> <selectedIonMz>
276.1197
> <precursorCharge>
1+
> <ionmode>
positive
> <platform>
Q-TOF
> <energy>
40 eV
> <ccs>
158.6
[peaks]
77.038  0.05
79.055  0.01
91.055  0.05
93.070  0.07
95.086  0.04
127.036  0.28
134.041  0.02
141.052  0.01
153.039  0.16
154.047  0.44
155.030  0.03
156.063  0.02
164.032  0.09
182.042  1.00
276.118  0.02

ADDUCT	[M+H-NH3]+
FRAGMENTS	182.042 C9H6F2NO+; 154.047 C8H6F2N+; 127.036 C7H5F2+
FORMULA	C16H18F2N2O
SMILES	NC1CC2CC(C(=O)N3Cc4cc(F)c(F)cc4C3)CC12
